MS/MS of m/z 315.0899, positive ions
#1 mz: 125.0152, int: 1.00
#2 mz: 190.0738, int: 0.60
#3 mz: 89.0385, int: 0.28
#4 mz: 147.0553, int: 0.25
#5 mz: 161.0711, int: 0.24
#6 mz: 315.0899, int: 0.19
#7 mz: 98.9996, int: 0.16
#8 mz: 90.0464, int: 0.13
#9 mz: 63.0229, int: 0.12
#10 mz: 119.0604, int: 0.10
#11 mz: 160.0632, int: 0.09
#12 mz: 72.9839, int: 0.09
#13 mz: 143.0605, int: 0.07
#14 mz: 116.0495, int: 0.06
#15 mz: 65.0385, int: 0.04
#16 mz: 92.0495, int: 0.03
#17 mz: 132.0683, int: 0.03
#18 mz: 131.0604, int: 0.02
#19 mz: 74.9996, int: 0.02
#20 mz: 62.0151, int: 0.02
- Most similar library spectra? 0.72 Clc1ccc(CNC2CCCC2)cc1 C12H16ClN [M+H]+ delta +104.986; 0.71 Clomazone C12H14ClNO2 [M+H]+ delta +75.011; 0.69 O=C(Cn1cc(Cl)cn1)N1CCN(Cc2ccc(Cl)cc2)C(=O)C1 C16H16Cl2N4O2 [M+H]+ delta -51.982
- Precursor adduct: [M+H]+
- What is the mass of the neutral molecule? 314.0822
- Chemical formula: C17H15ClN2O2
- Determine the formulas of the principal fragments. 190.0738 C10H10N2O2+; 125.0152 C7H6Cl+; 89.0385 C7H5+
- Substructures: methoxy, aniline nitrogen, benzene ring, pyridine, aryl chloride
- Proposed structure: COc1cc(N)c2nc(OCc3cccc(Cl)c3)ccc2c1
- Which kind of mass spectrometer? Orbitrap ID-X, MSn scans merged into one pseudo-MS2
- Collision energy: NCE 20/30/40/60 merged
